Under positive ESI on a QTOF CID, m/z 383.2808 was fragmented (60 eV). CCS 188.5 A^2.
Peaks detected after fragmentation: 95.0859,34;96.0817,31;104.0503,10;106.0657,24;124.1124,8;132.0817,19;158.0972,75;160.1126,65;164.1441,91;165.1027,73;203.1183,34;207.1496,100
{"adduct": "[M+H]+", "formula": "C23H34N4O", "smiles": "O=C(NCC1CCN(c2ccccc2)C1)NC1C2CCCC1CN(C1CC1)C2"}
